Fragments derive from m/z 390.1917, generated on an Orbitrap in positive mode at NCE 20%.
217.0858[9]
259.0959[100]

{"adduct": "[M+H]+", "formula": "C21H27NO6", "class": "Amino acids, peptides, and analogues", "groups": "carboxylic acid, amide, methoxy, benzene ring", "smiles": "COc1ccc2c(C)c(CCC(=O)NC(CC(C)C)C(=O)O)c(=O)oc2c1C", "name": "EiM07-28543"}
